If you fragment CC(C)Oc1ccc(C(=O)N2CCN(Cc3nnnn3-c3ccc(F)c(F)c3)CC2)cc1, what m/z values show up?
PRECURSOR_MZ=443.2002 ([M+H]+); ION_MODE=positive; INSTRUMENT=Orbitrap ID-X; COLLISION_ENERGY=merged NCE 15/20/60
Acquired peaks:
STRONG, > 30 %	121.0281 / 163.0752 / 261.1598
WEAK, ≤ 5 %	443.1966
